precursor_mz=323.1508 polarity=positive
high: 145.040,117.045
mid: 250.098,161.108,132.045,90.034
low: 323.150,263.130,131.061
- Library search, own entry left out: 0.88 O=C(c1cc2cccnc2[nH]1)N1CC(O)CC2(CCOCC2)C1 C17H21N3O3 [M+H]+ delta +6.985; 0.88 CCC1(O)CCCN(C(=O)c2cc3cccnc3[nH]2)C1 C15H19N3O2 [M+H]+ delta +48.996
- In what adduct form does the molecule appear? [M+H]+
- neutral_monoisotopic_mass: 322.1430
- Formula: C18H18N4O2
- Can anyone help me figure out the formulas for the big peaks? 250.098 C15H12N3O+; 145.040 C8H5N2O+; 132.045 C8H6NO+; 117.045 C7H5N2+; 90.034 C6H4N+
- Note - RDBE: 12
- Structural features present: amide; benzene ring; imidazole
- What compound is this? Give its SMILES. O=C(C)N(C)Cc1ccccc1NC(=O)c1ccc2[nH]cnc2c1
- Instrument: Bruker timsTOF Pro 2
- Collision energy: stepped 20/40/60 eV
- Collision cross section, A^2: 179.0
